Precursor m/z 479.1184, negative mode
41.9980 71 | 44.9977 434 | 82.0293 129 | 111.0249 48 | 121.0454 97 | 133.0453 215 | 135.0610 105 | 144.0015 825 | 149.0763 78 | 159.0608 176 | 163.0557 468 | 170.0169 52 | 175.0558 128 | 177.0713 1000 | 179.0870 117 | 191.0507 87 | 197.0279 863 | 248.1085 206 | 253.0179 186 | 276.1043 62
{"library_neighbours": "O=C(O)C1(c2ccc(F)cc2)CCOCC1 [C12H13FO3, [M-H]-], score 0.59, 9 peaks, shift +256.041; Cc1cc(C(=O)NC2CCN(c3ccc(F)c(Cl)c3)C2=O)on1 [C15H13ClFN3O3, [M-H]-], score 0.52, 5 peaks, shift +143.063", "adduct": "[M+HCOO]-", "candidate_formulas": "C18H19F5N4OS (+0.5 ppm), C25H20ClFN2O2 (+1.1 ppm), C22H21ClF2N2O3 (-1.6 ppm), C17H24ClFN4O4S (+2.6 ppm), C17H23F5O5S (+3.6 ppm); 139 CHNOPSFCl formulas within 5 ppm", "formula": "C22H21ClF2N2O3", "diagnostic_ions": "41.9980 = cyanate", "rdbe": "12", "smiles": "O=C1C(NC(=O)C2(c3ccc(F)cc3)CCOCC2)CCN1c1ccc(Cl)c(F)c1", "instrument": "Orbitrap ID-X", "collision_energy": "60% (normalized)"}
